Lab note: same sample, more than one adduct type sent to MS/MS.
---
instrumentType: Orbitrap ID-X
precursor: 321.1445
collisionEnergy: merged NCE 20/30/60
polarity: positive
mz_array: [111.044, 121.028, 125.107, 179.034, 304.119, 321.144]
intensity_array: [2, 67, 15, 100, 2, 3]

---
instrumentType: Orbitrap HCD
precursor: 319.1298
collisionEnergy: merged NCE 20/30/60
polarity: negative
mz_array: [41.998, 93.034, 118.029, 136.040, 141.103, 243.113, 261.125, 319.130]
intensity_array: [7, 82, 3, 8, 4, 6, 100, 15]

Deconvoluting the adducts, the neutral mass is 320.1372 from 321.1445 as [M+H]+; 320.1371 from 319.1298 as [M-H]-.
- Top-ranked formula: C16H20N2O5
- Propose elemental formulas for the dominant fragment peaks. from the [M-H]- precursor, 261.125 C14H17N2O3-, 243.113 C14H15N2O2-, 136.040 C7H6NO2-, 93.034 C6H5O-, 41.998 CNO-
- Structure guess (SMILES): NC(=O)C1CCCC(NC(=O)c2ccc(OCC(=O)O)cc2)C1
